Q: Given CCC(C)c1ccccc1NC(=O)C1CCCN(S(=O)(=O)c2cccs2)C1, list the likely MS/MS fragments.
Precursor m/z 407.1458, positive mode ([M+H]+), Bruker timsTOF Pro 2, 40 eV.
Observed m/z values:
82.065: 2 [C5H8N+], 83.073: 3 [C5H9N+], 98.990: 4
146.958: 100 [C4H3O2S2+], 148.954: 10, 150.128: 11 [C10H16N+]
160.113: 2 [C11H14N+], 166.069: 8, 175.984: 45 [C5H6NO2S2+]
177.980: 5, 178.069: 21, 230.031: 75 [C9H12NO2S2+]
232.028: 8, 258.026: 3 [C10H12NO3S2+]
Collision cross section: 189.3
